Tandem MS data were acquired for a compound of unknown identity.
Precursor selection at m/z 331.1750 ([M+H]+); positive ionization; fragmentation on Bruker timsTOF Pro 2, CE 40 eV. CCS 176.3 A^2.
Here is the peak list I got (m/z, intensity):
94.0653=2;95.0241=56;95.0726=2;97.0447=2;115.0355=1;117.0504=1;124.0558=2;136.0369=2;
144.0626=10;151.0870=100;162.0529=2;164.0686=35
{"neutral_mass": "330.1667", "precursor_ion": "C15H22F3N4O+", "fragments": "164.0686 C7H9F3N+, 151.0870 C8H11N2O+, 95.0241 C4H3N2O+", "formula": "C15H21F3N4O", "rdbe": "6", "groups": "amide; secondary amine; piperidine; pyrrolidine; pyrazole; trifluoromethyl", "smiles": "CC(C)Cn1ccc(C(=O)NCC23CNCC2(C(F)(F)F)C3)n1"}
